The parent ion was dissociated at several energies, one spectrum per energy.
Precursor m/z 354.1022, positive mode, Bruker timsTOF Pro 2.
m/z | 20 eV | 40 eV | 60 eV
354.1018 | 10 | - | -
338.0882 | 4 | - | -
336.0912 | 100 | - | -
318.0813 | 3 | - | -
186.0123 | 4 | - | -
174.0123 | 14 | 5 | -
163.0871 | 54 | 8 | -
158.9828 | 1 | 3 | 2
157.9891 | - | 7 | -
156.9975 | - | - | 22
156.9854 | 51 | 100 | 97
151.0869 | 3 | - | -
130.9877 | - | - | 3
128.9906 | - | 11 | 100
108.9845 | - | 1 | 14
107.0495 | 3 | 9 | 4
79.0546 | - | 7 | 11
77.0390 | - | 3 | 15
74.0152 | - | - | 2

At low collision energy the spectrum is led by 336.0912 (C16H16ClFN3O2+); at high energy, 128.9906 (C6H3ClF+) takes over.
Adduct: [M+H]+. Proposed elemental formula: C16H17ClFN3O3. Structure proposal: Cc1noc(C2CC(O)C(CNC(=O)c3cc(F)ccc3Cl)C2)n1.
